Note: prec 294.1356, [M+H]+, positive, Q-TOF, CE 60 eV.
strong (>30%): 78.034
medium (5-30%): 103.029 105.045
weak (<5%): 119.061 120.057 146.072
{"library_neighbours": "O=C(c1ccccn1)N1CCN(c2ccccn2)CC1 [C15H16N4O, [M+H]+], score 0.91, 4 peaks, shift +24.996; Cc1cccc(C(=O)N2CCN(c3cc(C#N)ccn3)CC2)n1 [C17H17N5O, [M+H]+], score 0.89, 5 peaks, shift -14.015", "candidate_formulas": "C16H15N5O (+2.3 ppm), C8H19F4N5S (-4.8 ppm), C13H19N5OS (-9.2 ppm), C7H18F3N5O4 (-9.4 ppm); 23 CHNOPSFCl formulas within 10 ppm", "formula": "C16H15N5O", "fragments": "146.072 C8H8N3+, 105.045 C6H5N2+, 103.029 C6H3N2+, 78.034 C5H4N+", "smiles": "N#Cc1ccnc(N2CCN(C(=O)c3ccccn3)CC2)c1"}
